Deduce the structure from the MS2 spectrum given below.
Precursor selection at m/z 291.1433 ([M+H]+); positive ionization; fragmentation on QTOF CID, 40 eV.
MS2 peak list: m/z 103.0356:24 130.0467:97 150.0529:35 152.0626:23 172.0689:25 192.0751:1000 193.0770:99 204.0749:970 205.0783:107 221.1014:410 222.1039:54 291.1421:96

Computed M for [M+H]+: 291.1433 - 1.0073 = 290.1360
Elemental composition C12H17F3N4O (+2.0 ppm, RDBE 5), picked from 21 formulas within 10 ppm.
Which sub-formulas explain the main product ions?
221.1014 C8H12F3N4+, loss of C4H6O
204.0749 C8H9F3N3+, loss of C4H9NO
192.0751 C7H9F3N3+, loss of C5H9NO
Product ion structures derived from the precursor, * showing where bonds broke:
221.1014 *NCc1nnc2n1CC(C(F)(F)F)CC2
204.0749 *Cc1nnc2n1CC(C(F)(F)F)CC2
192.0751 *c1nnc2n1CC(C(F)(F)F)CC2
Hit: 2-methyl-N-{[6-(trifluoromethyl)-5H,6H,7H,8H-[1,2,4]triazolo[4,3-a]pyridin-3-yl]methyl}propanamide, C12H17F3N4O, CC(C)C(=O)NCc1nnc2n1CC(C(F)(F)F)CC2
